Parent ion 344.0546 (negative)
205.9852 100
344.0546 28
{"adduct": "[M-H]-", "candidate_formulas": "C14H12N5O4P (-2.4 ppm), C15H12ClN5O3 (-2.9 ppm), C16H15N3O2S2 (+3.8 ppm), C18H13F2NO2S (-4.7 ppm); 53 CHNOPSFCl formulas within 5 ppm", "formula": "C16H15N3O2S2", "precursor_ion": "C16H14N3O2S2-", "smiles": "O=C(Nc1nc2ccc3scnc3c2s1)C1OCC2CCCC21", "instrument": "Orbitrap ID-X", "collision_energy": "45% (normalized)"}
